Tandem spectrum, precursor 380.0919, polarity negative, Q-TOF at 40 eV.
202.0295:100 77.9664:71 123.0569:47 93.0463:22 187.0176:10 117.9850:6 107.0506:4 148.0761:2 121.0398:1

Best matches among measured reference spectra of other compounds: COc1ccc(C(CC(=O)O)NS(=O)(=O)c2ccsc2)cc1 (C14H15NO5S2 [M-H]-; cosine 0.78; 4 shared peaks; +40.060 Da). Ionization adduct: [M-H]-. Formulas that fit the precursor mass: C16H19N3O6S (-0.7 ppm), C17H12FN7O3 (+1.6 ppm), C15H24ClNO6S (-5.5 ppm), C14H18F3N3O4S (+5.7 ppm), C17H17F2N3O3S (+8.7 ppm); 142 CHNOPSFCl formulas within 10 ppm. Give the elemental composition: C16H19N3O6S. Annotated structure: COc1cccc(C(CC(=O)O)NS(=O)(=O)c2cnn3c2OCCC3)c1.
